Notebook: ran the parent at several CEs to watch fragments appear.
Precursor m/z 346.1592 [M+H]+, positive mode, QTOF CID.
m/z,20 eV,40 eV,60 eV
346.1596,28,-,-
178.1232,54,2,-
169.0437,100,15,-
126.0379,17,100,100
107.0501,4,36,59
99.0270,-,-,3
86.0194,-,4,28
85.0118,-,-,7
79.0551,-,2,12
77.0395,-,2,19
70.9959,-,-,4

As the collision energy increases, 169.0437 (C7H9N2OS+) gives way to 126.0379 (C6H8NS+) as the dominant ion.
What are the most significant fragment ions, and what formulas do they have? 178.1232 C11H16NO+; 169.0437 C7H9N2OS+; 126.0379 C6H8NS+; 107.0501 C7H7O+; 79.0551 C6H7+; 77.0395 C6H5+
Which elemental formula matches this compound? C18H23N3O2S
Structure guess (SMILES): Cc1nc(CNC(=O)N2Cc3ccccc3OC(C)(C)C2)sc1C
